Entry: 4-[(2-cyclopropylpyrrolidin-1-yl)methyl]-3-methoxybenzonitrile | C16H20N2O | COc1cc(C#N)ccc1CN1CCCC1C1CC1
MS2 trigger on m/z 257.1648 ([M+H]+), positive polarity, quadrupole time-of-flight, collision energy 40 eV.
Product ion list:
mz = 116.0501 h = 100 / mz = 146.0605 h = 29 / mz = 89.0392 h = 17 / mz = 144.0553 h = 5 / mz = 118.0656 h = 4 / mz = 91.0549 h = 3
